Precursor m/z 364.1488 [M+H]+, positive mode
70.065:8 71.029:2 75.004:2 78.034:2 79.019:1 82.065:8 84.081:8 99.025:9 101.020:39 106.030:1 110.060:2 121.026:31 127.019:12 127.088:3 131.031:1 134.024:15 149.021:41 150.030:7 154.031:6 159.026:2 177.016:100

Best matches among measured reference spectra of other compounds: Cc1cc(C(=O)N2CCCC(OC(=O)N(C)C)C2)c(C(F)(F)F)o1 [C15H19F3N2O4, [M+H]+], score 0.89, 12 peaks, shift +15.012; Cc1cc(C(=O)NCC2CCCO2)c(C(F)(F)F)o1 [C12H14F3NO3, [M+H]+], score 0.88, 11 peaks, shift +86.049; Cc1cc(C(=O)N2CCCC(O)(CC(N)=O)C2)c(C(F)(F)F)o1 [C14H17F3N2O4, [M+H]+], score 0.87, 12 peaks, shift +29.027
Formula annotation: C15H20F3N3O4
Precursor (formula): C15H21F3N3O4+
Assigned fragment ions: 177.016 C7H4F3O2+; 149.021 C6H4F3O+; 134.024 C7H4NO2+; 121.026 C5H4F3+; 101.020 C5H3F2+
Best-matching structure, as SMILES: Cc1cc(C(=O)N2CCOC(CN(C)CC(N)=O)C2)c(C(F)(F)F)o1
Instrument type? Bruker timsTOF Pro 2
CE: 60 eV
Collision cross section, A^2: 175.6
